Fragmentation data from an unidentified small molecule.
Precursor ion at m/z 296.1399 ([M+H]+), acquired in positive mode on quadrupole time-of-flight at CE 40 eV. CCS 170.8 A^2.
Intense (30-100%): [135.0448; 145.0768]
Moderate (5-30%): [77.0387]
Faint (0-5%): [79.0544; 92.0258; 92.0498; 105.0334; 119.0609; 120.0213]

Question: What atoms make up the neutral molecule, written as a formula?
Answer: C17H17N3O2
Question: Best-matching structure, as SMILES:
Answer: n1c(C(C)NC(=O)c2ccccc2OC)[nH]c2ccccc12
Question: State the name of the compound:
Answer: N-[1-(1H-1,3-benzodiazol-2-yl)ethyl]-2-methoxybenzamide
